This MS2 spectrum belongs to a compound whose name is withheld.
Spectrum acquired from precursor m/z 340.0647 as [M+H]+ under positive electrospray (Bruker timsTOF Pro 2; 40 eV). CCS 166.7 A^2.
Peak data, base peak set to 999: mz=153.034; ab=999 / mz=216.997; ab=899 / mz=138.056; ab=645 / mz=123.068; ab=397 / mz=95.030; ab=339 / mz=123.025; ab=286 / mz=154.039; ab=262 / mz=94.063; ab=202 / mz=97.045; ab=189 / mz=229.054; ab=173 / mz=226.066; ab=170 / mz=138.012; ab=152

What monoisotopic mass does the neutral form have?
339.0577
Top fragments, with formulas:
216.997 C8H6FO4S+; 123.068 C7H9NO+; 123.025 C7H4FO+; 97.045 C6H6F+; 95.030 C6H4F+; 94.063 C6H8N+
What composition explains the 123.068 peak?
C7H9NO+
The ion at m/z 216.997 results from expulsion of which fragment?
C7H9NO
Identify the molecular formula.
C15H14FNO5S
Rings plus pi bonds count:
9
What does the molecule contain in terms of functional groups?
ester, methoxy, aniline nitrogen, sulfonamide, benzene ring, aryl fluoride
Connectivity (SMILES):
COC(=O)c1ccc(F)cc1S(=O)(=O)Nc1cccc(OC)c1
